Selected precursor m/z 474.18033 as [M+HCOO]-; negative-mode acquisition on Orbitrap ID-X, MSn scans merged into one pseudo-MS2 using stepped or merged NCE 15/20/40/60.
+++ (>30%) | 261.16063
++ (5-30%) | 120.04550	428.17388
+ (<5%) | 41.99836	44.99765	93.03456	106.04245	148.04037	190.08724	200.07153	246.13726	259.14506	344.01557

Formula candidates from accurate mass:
C16H27F4N5O2S (-0.1 ppm), C23H28ClN3O3 (+0.5 ppm), C20H32Cl2F3NO (+1.9 ppm), C22H33Cl2NO3 (-3.8 ppm), C16H25ClFN9O2 (+4.1 ppm); 62 CHNOPSFCl formulas within 5 ppm
Which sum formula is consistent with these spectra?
C23H28ClN3O3
Give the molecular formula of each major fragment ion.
428.17388 C23H27ClN3O3-, 261.16063 C15H21N2O2-, 120.04550 C7H6NO-
What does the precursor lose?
CH2O2 (formic acid from the adduct) to 428.17388
Indicative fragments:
41.99836 = cyanate
Anyone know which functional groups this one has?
amide; methoxy; urea; benzene ring; piperidine; aryl chloride
Give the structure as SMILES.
C1CN(C(=O)Nc2ccc(C)c(Cl)c2)CCC1(C)C(=O)NCc1cccc(OC)c1
What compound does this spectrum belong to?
N1-(3-CHLORO-4-METHYLPHENYL)-N4-[(3-METHOXYPHENYL)METHYL]-4-METHYLPIPERIDINE-1,4-DICARBOXAMIDE
